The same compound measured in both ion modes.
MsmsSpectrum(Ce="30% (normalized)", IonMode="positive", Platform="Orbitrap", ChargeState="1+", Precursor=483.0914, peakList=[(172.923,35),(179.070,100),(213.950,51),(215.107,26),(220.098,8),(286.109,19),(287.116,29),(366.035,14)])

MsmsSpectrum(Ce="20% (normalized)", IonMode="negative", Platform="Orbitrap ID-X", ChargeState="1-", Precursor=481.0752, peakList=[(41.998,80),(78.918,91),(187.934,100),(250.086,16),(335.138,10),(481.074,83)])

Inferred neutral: 482.0841 from 483.0914 as [M+H]+, 482.0825 from 481.0752 as [M-H]-
1. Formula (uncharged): C24H23BrN2O4
2. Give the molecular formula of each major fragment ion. from the [M-H]- precursor, 335.138 C20H19N2O3-, 250.086 C16H12NO2-, 187.934 C5H3BrNO2-, 78.918 Br-, 41.998 CNO-
3. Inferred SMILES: CCOc1ccc(C(CNC(=O)c2ccc(Br)o2)c2c[nH]c3ccccc23)cc1OC
